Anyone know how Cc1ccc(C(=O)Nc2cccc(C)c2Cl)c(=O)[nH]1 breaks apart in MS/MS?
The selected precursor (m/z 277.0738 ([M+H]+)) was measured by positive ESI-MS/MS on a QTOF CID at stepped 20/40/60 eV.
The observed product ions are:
80.0498 | 9; 108.0450 | 12; 136.0404 | 100; 259.0635 | 2
CCS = 160.1
